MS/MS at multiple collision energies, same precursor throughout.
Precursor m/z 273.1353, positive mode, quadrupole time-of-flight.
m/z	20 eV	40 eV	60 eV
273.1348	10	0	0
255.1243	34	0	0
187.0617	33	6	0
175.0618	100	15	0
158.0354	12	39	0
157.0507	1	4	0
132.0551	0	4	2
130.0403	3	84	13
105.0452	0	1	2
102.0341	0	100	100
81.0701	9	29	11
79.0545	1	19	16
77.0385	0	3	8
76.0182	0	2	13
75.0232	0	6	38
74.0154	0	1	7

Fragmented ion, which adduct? [M+H]+. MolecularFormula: C14H16N4O2. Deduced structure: C1(O)CCCC1CNC(=O)c1nnc2ccccc2n1. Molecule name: N-{[(1R,2S)-2-hydroxycyclopentyl]methyl}-1,2,4-benzotriazine-3-carboxamide.
